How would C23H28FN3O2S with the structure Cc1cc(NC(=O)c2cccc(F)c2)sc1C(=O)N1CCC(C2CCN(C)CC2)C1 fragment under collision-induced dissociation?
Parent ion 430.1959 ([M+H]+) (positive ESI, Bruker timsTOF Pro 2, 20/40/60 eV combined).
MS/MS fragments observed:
mass | I | label
:-: | :-: | :-:
95.0301 | 12 | C6H4F+
123.0251 | 80 | C7H4FO+
141.0013 | 2 | 
152.1440 | 3 | C10H18N+
169.1707 | 28 | C10H21N2+
195.1503 | 9 | 
262.0343 | 100 | C13H9FNO2S+
430.1972 | 92 | C23H29FN3O2S+
Ion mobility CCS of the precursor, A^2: 201.8
